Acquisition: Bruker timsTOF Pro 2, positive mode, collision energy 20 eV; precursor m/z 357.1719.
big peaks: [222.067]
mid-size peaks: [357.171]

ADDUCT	[M+H]+
FORMULA	C22H20N4O
FRAGMENTS	222.067 C13H8N3O+
SMILES	CN(CCc1ccccc1)C(=O)c1cnn2c(-c3ccccc3)ccnc12
NAME	N-methyl-7-phenyl-N-(2-phenylethyl)pyrazolo[1,5-a]pyrimidine-3-carboxamide
